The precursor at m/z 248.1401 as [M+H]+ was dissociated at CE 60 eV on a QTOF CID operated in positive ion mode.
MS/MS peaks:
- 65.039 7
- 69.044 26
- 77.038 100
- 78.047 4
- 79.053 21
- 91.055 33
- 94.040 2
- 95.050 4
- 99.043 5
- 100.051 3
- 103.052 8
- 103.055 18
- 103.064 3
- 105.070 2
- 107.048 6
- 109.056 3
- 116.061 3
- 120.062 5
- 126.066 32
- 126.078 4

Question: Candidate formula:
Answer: C13H17N3O2
Question: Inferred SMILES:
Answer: CCc1cccc(OCCn2ncn(C)c2=O)c1
